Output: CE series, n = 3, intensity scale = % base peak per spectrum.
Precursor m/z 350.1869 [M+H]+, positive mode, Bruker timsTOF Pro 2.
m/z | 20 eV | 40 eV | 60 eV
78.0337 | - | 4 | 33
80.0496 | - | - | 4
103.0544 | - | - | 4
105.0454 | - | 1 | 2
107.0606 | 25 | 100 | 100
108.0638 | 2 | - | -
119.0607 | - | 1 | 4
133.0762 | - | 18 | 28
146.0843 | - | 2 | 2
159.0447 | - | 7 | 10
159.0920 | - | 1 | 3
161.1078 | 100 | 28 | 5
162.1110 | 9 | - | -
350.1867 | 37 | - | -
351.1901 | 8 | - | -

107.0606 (C6H7N2+) becomes the base peak at high energy, while 161.1078 (C10H13N2+) holds that role at low energy.
fragments	161.1078 C10H13N2+, 159.0447 C10H7O2+, 133.0762 C8H9N2+, 107.0606 C6H7N2+, 78.0337 C5H4N+
formula	C21H23N3O2
smiles	C1CC(N(C)C(=O)c2oc3ccccc3c2C)CCN1c1ccccn1
